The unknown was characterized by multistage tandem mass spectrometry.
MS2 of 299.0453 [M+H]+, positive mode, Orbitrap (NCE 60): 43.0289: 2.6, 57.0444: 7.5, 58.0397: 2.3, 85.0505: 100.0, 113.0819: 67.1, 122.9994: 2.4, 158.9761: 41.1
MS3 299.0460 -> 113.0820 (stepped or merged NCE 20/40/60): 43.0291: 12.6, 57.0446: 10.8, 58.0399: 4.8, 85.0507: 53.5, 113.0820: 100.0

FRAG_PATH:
C12H13Cl2N4O+ -(C8H4Cl2O)-> C4H9N4+
Formula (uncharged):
C12H12Cl2N4O
Connectivity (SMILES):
Clc1cc(CC(=O)Nc2nncn2CC)ccc1Cl
